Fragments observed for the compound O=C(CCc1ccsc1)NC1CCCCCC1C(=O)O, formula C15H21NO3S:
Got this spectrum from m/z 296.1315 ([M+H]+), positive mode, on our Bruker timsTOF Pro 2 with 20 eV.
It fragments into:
over 30%: 123.0812 [C8H11O+]	140.1077 [C8H14NO+]	278.1213 [C15H20NO2S+]
5 to 30%: 95.0862 [C7H11+]	158.1183 [C8H16NO2+]	296.1310 [C15H22NO3S+]
up to 5%: 139.0218 [C7H7OS+]	156.0486 [C7H10NOS+]
Collision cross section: 162.2
